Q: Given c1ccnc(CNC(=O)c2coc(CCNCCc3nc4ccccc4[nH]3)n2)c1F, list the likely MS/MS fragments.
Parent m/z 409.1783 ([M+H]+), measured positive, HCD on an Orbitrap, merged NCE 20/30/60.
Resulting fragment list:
92.049 3
110.040 2
128.050 53
133.076 86
140.034 8
145.076 46
162.102 100
169.061 4
174.103 70
177.046 5
230.073 13
236.083 2
248.083 31
277.110 11
409.178 7
